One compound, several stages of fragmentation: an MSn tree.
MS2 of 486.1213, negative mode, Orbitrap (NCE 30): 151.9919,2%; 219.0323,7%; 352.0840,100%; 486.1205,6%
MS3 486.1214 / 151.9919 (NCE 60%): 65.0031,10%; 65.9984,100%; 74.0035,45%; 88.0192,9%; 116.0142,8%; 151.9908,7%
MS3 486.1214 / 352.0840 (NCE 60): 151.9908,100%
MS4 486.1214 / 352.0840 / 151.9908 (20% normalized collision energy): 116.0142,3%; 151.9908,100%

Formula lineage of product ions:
C27H21ClN3O4-, minus C8H6O2 gives C19H15ClN3O2-
Question: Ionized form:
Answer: [M-H]-
Question: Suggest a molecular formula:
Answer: C27H22ClN3O4
Question: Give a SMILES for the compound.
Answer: Cn1nc(C(=O)N(Cc2ccccc2)Cc2ccc(C(=O)O)cc2)c2c1-c1cc(Cl)ccc1OC2
Question: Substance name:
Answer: Nidufexor
